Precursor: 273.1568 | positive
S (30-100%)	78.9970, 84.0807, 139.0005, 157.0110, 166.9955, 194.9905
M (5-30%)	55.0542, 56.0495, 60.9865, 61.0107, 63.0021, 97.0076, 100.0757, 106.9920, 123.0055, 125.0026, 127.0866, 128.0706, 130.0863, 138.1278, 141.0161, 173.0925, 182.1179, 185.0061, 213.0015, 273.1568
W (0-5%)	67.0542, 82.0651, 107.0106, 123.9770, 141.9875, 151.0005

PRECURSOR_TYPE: [M+H]+. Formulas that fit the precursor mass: C12H16N8 (-1.0 ppm), C14H19F3N2 (-1.9 ppm), C11H20N4O4 (+3.9 ppm), C9H22F2N4OS (+4.7 ppm); 5 CHNOPSFCl formulas within 5 ppm. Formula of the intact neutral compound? C11H20N4O4. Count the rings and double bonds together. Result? 4. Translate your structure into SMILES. CC1(CCOC(=O)NCCCCC(N)C(=O)O)N=N1. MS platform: Orbitrap ID-X, MSn scans merged into one pseudo-MS2. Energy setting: NCE 15/20/40/60 merged.
